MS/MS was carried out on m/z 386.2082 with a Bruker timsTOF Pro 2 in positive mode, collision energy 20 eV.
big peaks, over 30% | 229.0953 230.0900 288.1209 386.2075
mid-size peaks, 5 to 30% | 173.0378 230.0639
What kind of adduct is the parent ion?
[M+H]+
Neutral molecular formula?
C21H27N3O4
Write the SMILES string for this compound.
CC(C)(C)c1noc(-c2ccccc2C(=O)N2CCCC(CCC(=O)O)C2)n1
